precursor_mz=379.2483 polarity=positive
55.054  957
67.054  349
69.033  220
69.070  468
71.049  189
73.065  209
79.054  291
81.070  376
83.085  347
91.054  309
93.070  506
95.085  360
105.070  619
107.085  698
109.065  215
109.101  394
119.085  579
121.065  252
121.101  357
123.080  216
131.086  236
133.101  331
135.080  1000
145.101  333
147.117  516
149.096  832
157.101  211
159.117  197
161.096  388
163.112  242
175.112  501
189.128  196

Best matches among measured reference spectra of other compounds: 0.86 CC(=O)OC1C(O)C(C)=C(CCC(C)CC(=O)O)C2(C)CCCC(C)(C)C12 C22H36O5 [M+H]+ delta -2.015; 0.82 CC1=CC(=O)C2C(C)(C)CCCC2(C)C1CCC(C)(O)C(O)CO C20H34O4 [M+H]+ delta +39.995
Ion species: [M+H]+
Possible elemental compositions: C18H30F4N4 (+1.0 ppm), C22H34O5 (+1.1 ppm), C19H35FO6 (-2.0 ppm), C15H32ClFN8 (-3.2 ppm), C16H35N4O4P (+3.8 ppm); 16 CHNOPSFCl formulas within 5 ppm
Which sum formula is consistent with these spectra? C22H34O5
double_bond_equivalents: 6
Which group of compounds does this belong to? Prenol lipids / Diterpenoids
Report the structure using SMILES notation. CC(=O)OC1C(=O)C(C)=C(CCC(C)CC(=O)O)C2(C)CCCC(C)(C)C12
Which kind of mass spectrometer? Orbitrap ID-X
CE: NCE 60
